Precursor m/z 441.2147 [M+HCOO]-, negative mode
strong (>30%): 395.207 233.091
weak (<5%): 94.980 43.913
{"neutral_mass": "396.2161", "formula": "C22H28N4O3", "precursor_ion": "C23H29N4O5-", "smiles": "CC(C)C(NC(=O)N1CCN(c2ccccc2)CC1)C(=O)Nc1ccc(O)cc1", "instrument": "Orbitrap ID-X", "collision_energy": "15% (normalized)"}
